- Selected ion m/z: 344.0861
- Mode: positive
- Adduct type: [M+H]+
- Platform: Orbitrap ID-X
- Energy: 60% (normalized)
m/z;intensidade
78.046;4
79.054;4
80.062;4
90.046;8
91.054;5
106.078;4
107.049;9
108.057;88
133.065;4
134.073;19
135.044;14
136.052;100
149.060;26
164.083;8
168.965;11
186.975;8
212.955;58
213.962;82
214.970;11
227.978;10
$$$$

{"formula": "C15H22BrNO3", "smiles": "CCOc1c(CNCC2CCCO2)cc(Br)cc1OC"}
